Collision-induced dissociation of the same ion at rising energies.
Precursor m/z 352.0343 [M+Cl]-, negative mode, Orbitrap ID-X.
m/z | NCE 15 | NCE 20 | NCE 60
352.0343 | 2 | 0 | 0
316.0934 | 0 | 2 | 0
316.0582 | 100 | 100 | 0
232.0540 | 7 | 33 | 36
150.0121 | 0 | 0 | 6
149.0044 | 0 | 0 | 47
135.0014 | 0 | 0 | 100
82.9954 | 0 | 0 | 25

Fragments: 316.0582 C15H14N3OS2-, 82.9954 C4H3S-
Formula: C15H15N3OS2
Smiles: OC(CNc1nc2cnccc2s1)(c1cccs1)C1CC1
